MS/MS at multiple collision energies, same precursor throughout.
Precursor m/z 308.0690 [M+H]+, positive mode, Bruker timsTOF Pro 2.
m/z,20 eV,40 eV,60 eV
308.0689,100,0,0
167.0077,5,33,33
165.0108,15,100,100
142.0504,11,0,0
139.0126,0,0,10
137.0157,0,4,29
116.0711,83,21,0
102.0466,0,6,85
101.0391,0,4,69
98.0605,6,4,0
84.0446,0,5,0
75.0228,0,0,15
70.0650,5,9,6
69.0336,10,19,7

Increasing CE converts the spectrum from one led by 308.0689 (C15H15ClNO4+) to one led by 165.0108 (C9H6ClO+).
Formula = C15H14ClNO4
Name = 1-[2-(6-chloro-1-benzofuran-3-yl)acetyl]-3-methylazetidine-3-carboxylic acid
Smiles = CC1(C(=O)O)CN(C(=O)Cc2coc3cc(Cl)ccc23)C1
